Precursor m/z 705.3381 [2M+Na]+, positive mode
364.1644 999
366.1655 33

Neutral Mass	341.1739
Formula	C19H23N3O3
Precursor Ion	C38H46N6NaO6+
Instrument	Bruker timsTOF Pro 2
Collision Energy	40 eV
Ccs	261.5
